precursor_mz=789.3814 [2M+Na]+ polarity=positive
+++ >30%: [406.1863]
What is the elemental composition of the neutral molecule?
C20H25N5O3
Parent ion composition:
C40H50N10NaO6+
Instrument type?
Bruker timsTOF Pro 2
Which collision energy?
60 eV
CCS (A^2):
266.8
